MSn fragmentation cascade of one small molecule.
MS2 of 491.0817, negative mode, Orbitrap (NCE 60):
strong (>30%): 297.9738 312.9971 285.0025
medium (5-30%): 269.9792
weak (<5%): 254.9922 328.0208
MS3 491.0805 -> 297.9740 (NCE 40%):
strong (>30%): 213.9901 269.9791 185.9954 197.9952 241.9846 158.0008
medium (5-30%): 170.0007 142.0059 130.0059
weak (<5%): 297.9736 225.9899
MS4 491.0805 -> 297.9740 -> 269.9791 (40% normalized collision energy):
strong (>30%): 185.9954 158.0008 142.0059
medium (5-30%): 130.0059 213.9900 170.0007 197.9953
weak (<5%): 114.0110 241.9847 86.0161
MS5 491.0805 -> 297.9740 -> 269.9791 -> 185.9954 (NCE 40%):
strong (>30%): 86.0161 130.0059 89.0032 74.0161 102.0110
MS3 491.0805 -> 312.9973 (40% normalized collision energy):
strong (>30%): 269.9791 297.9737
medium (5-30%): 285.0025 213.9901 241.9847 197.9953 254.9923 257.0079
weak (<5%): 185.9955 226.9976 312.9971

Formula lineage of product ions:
C22H19O13- -(C7H14O5)-> C15H5O8-
adduct: [M-H]-
formula: C22H20O13
class: Tannins / Hydrolyzable tannins
name: 3,3'-Di-O-Methylellagic Acid 4'-Glucoside
smiles: COc1c(O)cc2c(=O)oc3c(OC)c(OC4OC(CO)C(O)C(O)C4O)cc4c(=O)oc1c2c34
